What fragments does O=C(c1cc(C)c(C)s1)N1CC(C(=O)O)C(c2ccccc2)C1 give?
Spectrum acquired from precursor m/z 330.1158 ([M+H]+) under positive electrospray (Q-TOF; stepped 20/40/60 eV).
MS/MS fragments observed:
over 30%: 139.0218
5 to 30%: 67.0543	141.0185	330.1164
up to 5%: 111.0267	174.0920
